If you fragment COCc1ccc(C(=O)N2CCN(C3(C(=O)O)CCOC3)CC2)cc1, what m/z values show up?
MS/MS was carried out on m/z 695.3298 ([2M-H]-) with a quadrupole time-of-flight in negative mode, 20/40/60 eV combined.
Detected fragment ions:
273.162;17 [C16H21N2O2-] 285.162;5 [C17H21N2O2-] 347.162;100 [C18H23N2O5-]
CCS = 264.0
